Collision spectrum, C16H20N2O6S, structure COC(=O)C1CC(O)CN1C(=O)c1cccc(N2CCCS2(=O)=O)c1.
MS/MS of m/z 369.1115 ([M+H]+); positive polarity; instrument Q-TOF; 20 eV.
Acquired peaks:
128.0711:9 224.0384:100 226.0357:6 309.0912:37 311.0873:2 337.0863:10 369.1123:66
Collision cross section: 177.7
